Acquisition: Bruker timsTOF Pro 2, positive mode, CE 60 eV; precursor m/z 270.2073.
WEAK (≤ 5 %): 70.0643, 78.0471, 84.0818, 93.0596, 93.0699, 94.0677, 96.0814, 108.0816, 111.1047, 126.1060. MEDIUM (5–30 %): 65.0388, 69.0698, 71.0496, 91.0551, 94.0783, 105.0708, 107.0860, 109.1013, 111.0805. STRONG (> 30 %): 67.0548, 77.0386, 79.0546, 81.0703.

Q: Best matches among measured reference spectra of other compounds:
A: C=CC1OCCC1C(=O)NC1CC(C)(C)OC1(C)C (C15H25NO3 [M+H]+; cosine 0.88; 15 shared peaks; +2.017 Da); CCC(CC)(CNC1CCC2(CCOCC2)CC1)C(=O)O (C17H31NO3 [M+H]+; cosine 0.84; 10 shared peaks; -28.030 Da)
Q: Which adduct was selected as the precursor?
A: [M+H]+
Q: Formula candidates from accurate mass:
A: C15H27NO3 (+3.5 ppm), C13H24FN5 (-5.8 ppm), C8H24FN7O2 (+9.2 ppm)
Q: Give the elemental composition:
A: C15H27NO3
Q: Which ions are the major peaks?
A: 111.0805 C7H11O+, 94.0783 C7H10+, 81.0703 C6H9+, 79.0546 C6H7+, 77.0386 C6H5+, 71.0496 C4H7O+, 67.0548 C5H7+, 65.0388 C5H5+
Q: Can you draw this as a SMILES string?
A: COC1C(C)(C)C(NC(=O)CC2CCCO2)C1(C)C
